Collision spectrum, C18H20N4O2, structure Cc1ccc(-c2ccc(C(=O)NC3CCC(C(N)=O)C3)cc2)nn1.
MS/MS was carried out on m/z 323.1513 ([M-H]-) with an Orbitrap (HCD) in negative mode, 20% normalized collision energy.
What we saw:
323.1513 : 100 = C18H19N4O2-
305.1407 : 29 = C18H17N4O-
212.0824 : 8 = C12H10N3O-
